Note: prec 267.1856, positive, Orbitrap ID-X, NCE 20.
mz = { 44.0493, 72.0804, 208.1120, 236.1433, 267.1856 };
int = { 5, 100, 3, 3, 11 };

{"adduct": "[M+H]+", "formula": "C18H22N2", "precursor_ion": "C18H23N2+", "fragments": "236.1433 C17H18N+; 208.1120 C15H14N+; 72.0804 C4H10N+; 44.0493 C2H6N+", "class": "Dibenzazepines", "groups": "secondary amine, aniline nitrogen, benzene ring", "smiles": "CNCCCN1c2ccccc2CCc2ccccc21", "name": "desipramine"}
